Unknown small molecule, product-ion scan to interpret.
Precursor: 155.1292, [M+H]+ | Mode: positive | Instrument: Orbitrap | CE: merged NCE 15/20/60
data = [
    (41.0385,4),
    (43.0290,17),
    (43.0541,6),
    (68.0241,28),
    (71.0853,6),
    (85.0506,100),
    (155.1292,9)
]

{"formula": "C7H14N4", "class": "Organic nitrogen compounds > Organonitrogen compounds > Guanidines", "groups": "nitrile; guanidine", "smiles": "CCC(C)(C)N=C(N)NC#N", "name": "Guancydine"}
